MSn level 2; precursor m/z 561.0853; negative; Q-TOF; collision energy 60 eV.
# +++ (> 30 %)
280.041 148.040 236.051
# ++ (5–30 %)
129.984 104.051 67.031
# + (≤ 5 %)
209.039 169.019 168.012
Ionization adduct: [2M-H]-. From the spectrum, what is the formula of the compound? C11H11N3O4S. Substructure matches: carboxylic acid, aniline nitrogen, sulfonamide, benzene ring, pyrazole. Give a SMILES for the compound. Cc1cc(NS(=O)(=O)c2cn[nH]c2)ccc1C(=O)O.
